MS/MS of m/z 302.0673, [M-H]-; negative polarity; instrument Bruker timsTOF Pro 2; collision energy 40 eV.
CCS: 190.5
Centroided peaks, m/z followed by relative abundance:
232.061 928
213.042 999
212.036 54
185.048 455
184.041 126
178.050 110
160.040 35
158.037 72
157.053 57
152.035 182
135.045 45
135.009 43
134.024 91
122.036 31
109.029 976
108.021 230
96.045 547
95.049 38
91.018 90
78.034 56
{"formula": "C15H13NO6", "smiles": "O=C(O)c1ccc(CNC(=O)c2cccc3c2OCCO3)o1"}
